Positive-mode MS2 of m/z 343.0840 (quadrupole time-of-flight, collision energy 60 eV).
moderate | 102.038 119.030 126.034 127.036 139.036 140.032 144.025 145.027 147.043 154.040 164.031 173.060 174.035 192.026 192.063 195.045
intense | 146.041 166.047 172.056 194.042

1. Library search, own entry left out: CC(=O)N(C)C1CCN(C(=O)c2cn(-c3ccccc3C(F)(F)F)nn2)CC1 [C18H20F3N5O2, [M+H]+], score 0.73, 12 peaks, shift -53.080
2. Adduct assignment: [M+H]+
3. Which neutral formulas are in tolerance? C14H13F3N4OS (+1.5 ppm), C12H16ClN6O2P (+1.9 ppm), C16H14ClF3N2O (+6.0 ppm), C11H14N6O5S (+6.1 ppm); 101 CHNOPSFCl formulas within 10 ppm
4. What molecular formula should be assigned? C14H13F3N4OS
5. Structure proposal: O=C(c1cn(-c2ccccc2C(F)(F)F)nn1)N1CCSCC1
